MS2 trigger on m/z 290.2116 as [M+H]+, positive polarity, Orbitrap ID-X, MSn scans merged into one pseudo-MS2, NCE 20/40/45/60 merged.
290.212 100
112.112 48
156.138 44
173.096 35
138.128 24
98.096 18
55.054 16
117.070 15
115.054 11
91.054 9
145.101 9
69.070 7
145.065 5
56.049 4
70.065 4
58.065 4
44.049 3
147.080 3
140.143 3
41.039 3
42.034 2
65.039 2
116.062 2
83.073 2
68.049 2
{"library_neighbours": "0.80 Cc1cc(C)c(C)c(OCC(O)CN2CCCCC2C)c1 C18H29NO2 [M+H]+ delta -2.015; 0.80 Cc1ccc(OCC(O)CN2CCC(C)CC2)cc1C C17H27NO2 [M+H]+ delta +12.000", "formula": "C18H27NO2", "fragments": "173.096 C12H13O+; 156.138 C9H18NO+; 112.112 C7H14N+", "smiles": "CC1CCCN(CC(O)COc2ccc3c(c2)CCC3)C1"}
